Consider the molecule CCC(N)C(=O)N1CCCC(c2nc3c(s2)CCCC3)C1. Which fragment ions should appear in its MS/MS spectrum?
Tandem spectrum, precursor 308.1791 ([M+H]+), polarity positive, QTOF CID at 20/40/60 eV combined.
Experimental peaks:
308.180|90% (C16H26N3OS+)
225.124|7%
223.127|100% (C12H19N2S+)
206.100|8% (C12H16NS+)
194.101|56% (C11H16NS+)
166.069|31% (C9H12NS+)
154.069|14% (C8H12NS+)
153.060|8% (C8H11NS+)
152.054|12% (C8H10NS+)
Ion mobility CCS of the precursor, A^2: 169.9
